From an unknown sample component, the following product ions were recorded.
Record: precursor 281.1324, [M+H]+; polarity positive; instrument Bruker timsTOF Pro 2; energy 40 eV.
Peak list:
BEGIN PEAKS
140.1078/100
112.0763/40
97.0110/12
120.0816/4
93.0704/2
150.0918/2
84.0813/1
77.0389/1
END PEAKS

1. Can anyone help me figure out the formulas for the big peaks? 140.1078 C8H14NO+, 112.0763 C6H10NO+, 97.0110 C5H5S+
2. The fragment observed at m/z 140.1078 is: C8H14NO+
3. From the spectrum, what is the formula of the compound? C14H20N2O2S
4. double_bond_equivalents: 6
5. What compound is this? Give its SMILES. O=C(NCc1cccs1)C1(N2CCOCC2)CCC1
